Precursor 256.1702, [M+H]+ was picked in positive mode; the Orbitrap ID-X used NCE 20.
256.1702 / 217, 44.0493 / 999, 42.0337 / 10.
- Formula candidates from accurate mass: C9H23ClFN5 (+1.3 ppm), C17H21NO (+2.4 ppm), C7H19F2N7O (+4.0 ppm), C7H22FN7S (-4.8 ppm); 5 CHNOPSFCl formulas within 5 ppm
- Proposed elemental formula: C17H21NO
